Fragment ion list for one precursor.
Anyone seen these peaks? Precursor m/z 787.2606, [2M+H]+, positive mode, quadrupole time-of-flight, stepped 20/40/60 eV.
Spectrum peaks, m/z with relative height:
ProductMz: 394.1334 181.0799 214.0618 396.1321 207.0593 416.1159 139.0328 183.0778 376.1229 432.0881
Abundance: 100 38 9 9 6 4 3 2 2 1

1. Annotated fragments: 394.1334 C20H20N5O2S+, 207.0593 C10H11N2OS+, 181.0799 C9H13N2S+
2. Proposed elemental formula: C20H19N5O2S
3. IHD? 14
4. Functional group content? amide; benzene ring; thiophene; pyrazole
5. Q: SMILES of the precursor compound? CC(C)c1nn(C)c2sc(C(=O)Nc3cccc(Oc4cccnn4)c3)cc12
